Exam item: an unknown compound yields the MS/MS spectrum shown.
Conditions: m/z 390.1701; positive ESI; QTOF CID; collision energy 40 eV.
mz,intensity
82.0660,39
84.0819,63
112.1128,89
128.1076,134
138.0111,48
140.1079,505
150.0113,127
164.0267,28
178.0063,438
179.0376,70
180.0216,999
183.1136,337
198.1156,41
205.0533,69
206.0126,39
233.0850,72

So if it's [M+H]+, the molecule itself is 390.1701 - 1.0073 = 389.1628 Da.
10 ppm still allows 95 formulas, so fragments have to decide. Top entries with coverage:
C15H25FN5O4P 0.0 ppm, 94%
C17H23N7O2S -1.5 ppm, 95%
C19H24ClN5O2 +2.5 ppm, 100%
C18H24N5O3P +2.9 ppm, 100%
The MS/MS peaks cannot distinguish C19H24ClN5O2 from C18H24N5O3P. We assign C19H24ClN5O2 (+2.5 ppm error, RDBE 10).
Going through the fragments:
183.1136 C9H15N2O2+, loss of C10H10ClN3
140.1079 C8H14NO+, loss of C11H11ClN4O
128.1076 C7H14NO+, loss of C12H11ClN4O
112.1128 C7H14N+, loss of C12H11ClN4O2
84.0819 C5H10N+, loss of C14H15ClN4O2; tetrahydropyridinium (piperidine type)
Hit: 4-{1-[1-(3-chlorophenyl)-1H-1,2,3-triazole-4-carbonyl]piperidin-4-yl}-2-methylmorpholine, C19H24ClN5O2, CC1CN(C2CCN(C(=O)c3cn(-c4cccc(Cl)c4)nn3)CC2)CCO1
Isomers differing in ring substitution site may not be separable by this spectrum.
